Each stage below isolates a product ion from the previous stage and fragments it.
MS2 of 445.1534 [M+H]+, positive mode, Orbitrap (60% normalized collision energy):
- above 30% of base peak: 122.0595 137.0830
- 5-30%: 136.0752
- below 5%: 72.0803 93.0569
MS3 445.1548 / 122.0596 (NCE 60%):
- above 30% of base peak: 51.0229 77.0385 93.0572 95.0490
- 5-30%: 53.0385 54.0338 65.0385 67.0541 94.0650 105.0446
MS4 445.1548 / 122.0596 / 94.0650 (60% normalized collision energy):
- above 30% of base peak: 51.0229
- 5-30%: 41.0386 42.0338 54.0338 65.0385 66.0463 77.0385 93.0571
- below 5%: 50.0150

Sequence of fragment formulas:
C21H25N4O5S+, minus C14H17N3O4S gives C7H8NO+, minus CO gives C6H8N+
formula: C21H24N4O5S
smiles: COc1ccc(NS(=O)(=O)c2cc(-c3[nH]ncc3C(=O)N3CCCC3)oc2C)c(C)c1
name: N-(4-METHOXY-2-METHYLPHENYL)-2-METHYL-5-[4-(PYRROLIDINE-1-CARBONYL)-1H-PYRAZOL-5-YL]FURAN-3-SULFONAMIDE
